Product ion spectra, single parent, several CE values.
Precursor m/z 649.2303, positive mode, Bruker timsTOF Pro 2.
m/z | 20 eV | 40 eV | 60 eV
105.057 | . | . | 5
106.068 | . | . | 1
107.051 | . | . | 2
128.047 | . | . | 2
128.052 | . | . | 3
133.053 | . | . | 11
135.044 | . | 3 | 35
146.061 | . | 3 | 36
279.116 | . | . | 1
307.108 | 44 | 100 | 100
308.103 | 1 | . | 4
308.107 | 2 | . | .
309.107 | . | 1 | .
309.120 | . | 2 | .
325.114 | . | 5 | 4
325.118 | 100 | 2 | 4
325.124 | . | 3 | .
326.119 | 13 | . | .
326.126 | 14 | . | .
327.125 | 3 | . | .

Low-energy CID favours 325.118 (C18H17N2O4+), whereas high-energy CID favours 307.108 (C18H15N2O3+).
Which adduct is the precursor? [2M+H]+
Q: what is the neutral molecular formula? C18H16N2O4
Canonical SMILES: C(=O)(O)c1ccc(CNC(=O)C2CC(=O)Nc3ccccc32)cc1
